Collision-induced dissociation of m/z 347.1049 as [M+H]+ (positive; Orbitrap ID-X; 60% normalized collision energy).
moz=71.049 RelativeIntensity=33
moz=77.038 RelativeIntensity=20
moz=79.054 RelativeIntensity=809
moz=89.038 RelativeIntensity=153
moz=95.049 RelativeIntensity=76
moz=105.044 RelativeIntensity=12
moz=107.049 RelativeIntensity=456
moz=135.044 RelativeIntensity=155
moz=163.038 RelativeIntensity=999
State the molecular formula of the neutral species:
C17H18N2O4S
Q: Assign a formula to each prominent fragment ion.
163.038 C9H7O3+; 107.049 C7H7O+; 79.054 C6H7+
double_bond_equivalents:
10
Propose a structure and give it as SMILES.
O=C(O)Cc1cccc(C(=O)Nc2ncc(CC3CCCO3)s2)c1
